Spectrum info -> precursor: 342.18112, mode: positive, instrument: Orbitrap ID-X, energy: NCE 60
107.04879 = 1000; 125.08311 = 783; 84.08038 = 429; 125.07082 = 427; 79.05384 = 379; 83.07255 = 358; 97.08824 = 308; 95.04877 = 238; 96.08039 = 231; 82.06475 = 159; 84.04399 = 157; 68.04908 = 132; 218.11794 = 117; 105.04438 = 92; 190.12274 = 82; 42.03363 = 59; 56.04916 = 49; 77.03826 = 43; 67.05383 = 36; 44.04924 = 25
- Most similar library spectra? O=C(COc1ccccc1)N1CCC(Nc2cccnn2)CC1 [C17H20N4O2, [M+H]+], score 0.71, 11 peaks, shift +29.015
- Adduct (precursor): [M+H]+
- Give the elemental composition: C19H23N3O3
- Structure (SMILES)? Cc1cc(OC2CCCN(C(=O)COc3ccccc3)C2)nc(C)n1
